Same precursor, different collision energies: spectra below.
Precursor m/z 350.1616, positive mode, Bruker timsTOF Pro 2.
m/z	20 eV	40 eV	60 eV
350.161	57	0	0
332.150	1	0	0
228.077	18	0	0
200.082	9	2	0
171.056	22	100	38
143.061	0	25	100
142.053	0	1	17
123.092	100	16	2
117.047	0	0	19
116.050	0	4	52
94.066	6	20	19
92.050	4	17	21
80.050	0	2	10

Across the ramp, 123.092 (C7H11N2+) is the base peak at the low end and 143.061 (C9H7N2+) at the high end.
adduct	[M+H]+
fragments	228.077 C12H10N3O2+; 171.056 C10H7N2O+; 143.061 C9H7N2+; 142.053 C9H6N2+; 123.092 C7H11N2+; 116.050 C8H6N+; 94.066 C6H8N+; 92.050 C6H6N+
formula	C19H19N5O2
smiles	CN(Cc1cccnc1)C(=O)CNC(=O)c1cccc(-n2cccn2)c1
name	N-methyl-2-{[3-(1H-pyrazol-1-yl)phenyl]formamido}-N-[(pyridin-3-yl)methyl]acetamide
